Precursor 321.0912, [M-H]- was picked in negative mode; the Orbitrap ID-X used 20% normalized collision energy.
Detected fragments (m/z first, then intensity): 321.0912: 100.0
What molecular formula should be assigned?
C18H15ClN4
Proposed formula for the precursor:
C18H14ClN4-
